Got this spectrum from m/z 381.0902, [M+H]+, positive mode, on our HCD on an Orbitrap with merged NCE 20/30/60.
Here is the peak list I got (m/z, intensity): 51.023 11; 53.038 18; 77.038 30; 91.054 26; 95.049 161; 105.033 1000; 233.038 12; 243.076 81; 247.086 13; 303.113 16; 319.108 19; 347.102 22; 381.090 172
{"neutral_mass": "380.0831", "formula": "C20H16N2O4S", "rdbe": "14", "smiles": "c1ccccc1C(=O)CSc1nccn(-c2ccc3c(c2)OCCO3)c1=O"}
